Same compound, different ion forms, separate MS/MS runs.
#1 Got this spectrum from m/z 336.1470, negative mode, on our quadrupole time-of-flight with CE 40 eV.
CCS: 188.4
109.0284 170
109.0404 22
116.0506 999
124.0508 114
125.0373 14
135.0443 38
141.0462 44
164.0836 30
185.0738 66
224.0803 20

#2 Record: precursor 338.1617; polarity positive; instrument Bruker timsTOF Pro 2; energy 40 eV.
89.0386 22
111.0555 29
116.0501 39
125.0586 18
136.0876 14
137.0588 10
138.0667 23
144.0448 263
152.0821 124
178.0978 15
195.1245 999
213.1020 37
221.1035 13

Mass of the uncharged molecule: 337.1543 from 336.1470 as [M-H]-, 337.1544 from 338.1617 as [M+H]+.
Formula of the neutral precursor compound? C18H19N5O2
Fragment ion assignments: from the [M+H]+ precursor, 213.1020 C13H13N2O+, 195.1245 C9H15N4O+, 152.0821 C7H10N3O+, 144.0448 C9H6NO+, 116.0501 C8H6N+
Any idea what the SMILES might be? c1c(C(=O)N2CCN(c3cc(OC)ncn3)CC2)[nH]c2ccccc12
